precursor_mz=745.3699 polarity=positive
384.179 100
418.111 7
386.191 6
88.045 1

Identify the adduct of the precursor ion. [2M+Na]+
Formula: C20H27NO5
Fragment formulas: 384.179 C20H27NNaO5+
Which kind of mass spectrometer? Bruker timsTOF Pro 2
Which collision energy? stepped 20/40/60 eV
CCS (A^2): 254.2
